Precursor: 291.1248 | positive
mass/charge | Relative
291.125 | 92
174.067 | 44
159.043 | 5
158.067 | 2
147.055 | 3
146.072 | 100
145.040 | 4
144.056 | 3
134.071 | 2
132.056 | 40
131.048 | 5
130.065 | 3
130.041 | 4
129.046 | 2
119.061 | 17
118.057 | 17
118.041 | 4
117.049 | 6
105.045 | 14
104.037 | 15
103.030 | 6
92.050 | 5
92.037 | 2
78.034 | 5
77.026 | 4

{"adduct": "[M+H]+", "neutral_mass": "290.1168", "candidate_formulas": "C11H19ClF4N2 (+0.8 ppm), C17H14N4O (+2.6 ppm), C9H18F4N4S (-4.5 ppm), C8H21Cl2FN6 (-4.7 ppm); 32 CHNOPSFCl formulas within 10 ppm", "formula": "C17H14N4O", "smiles": "c1cc(C#C)cc(NC(=O)CN(C)c2ccc(C#N)nc2)c1", "instrument": "Bruker timsTOF Pro 2", "collision_energy": "20/40/60 eV combined", "ccs": "178.1"}
